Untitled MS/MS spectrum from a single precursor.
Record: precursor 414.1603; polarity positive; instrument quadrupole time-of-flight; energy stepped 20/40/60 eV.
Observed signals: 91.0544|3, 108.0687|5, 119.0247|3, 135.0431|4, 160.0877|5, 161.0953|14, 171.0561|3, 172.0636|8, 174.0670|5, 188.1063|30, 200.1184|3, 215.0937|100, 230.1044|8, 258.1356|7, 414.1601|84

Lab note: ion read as [M+H]+, so M = 414.1603 - 1.0073 = 413.1530 Da.
formula_candidates=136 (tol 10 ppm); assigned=C20H23N5O3S; error=+2.1 ppm; rdbe=12
What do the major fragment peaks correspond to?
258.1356 C13H16N5O+, loss of C7H8O2S
230.1044 C11H12N5O+, loss of C9H12O2S
215.0937 C11H11N4O+, loss of C9H13NO2S
160.0877 C9H10N3+, loss of C11H14N2O3S
119.0247 C6H3N2O+, loss of C14H21N3O2S
Compound: Cc1cc(C)n(-c2ccc(NC(=O)NCCS(=O)(=O)Cc3ccccc3)cn2)n1; Formula: C20H23N5O3S
